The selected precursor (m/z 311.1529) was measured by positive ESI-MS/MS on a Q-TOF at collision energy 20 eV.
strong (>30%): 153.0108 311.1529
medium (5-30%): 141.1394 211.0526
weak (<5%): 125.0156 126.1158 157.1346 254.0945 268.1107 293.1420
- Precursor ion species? [M+H]+
- Monoisotopic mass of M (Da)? 310.1448
- Elemental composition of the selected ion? C16H24ClN2O2+
- Which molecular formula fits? C16H23ClN2O2
- Which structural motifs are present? amide; alcohol; tertiary amine; benzene ring; piperazine; aryl chloride
- Elucidated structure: Cc1cc(Cl)ccc1C(=O)N1CCN(CC(C)O)CC1C
